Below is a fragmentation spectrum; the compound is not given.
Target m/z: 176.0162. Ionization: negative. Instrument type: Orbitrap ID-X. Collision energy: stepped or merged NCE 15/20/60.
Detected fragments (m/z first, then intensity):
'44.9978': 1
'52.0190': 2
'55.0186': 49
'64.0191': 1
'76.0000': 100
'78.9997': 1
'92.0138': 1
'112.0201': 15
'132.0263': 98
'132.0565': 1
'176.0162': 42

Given [M-H]-, one obtains M = 176.0162 + 1.0073 = 177.0235 Da.
Tolerance 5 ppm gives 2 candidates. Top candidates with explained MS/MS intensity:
C6H5F2NO3 -1.5 ppm, 100%
C9H4FNO2 +4.9 ppm, 26%
In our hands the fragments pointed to C6H5F2NO3: -1.5 ppm, RDBE 4.
Product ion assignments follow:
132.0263 C5H4F2NO-, loss of carbon dioxide (CO2)
112.0201 C5H3FNO-, loss of CHFO2
Which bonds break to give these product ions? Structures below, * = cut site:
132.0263 *Cc1coc(C(F)F)n1
Taken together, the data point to O=C(O)Cc1coc(C(F)F)n1 (C6H5F2NO3).
